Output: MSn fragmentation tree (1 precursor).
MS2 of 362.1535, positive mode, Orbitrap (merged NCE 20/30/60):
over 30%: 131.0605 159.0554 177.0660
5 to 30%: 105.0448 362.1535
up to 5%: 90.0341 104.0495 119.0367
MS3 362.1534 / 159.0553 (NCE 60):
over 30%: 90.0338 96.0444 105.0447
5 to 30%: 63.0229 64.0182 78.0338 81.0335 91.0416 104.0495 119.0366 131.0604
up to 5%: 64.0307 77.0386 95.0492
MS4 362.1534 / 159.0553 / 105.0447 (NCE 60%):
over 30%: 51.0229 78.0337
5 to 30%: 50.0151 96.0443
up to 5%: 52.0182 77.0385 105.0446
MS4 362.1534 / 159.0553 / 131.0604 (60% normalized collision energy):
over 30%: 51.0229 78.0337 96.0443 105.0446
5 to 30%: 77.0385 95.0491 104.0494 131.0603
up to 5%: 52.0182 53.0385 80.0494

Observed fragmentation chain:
C18H24N3O3S+, minus C9H17NO2S gives C9H7N2O+, minus C3H2O gives C6H5N2+
C18H24N3O3S+, minus C9H17NO2S gives C9H7N2O+, minus CO gives C8H7N2+
adduct	[M+H]+
formula	C18H23N3O3S
name	4-{3-methylimidazo[1,5-a]pyridine-1-carbonyl}-1lambda6-thia-4-azaspiro[5.5]undecane-1,1-dione
smiles	Cc1nc(C(=O)N2CCS(=O)(=O)C3(CCCCC3)C2)c2ccccn12
